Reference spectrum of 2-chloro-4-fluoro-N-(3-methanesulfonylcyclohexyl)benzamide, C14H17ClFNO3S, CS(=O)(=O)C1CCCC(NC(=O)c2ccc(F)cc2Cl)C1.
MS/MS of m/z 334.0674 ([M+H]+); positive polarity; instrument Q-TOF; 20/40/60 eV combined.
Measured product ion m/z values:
strong (>30%): 156.987 334.067 [C14H18ClFNO3S+]
medium (5-30%): 128.991 [C6H3ClF+] 254.075 [C13H14ClFNO+] 174.012 [C7H6ClFNO+]
weak (<5%): 108.985 [C6H2Cl+]
